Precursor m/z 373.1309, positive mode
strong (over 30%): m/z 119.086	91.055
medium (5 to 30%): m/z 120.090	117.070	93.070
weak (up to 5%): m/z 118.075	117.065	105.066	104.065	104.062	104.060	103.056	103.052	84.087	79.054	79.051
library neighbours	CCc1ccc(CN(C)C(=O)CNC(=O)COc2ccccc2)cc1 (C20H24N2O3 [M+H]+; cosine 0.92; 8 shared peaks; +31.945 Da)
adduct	[M+Na]+
formula	C16H22N4O3S
fragments	119.086 C9H11+, 117.070 C9H9+, 104.062 C8H8+, 93.070 C7H9+, 91.055 C7H7+
diagnostic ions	91.055 = benzyl/tropylium
smiles	COC1CN(S(=O)(=O)Cc2c(C)cccc2C)CC1c1c[nH]nn1
instrument	Bruker timsTOF Pro 2
collision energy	60 eV
ccs	182.9
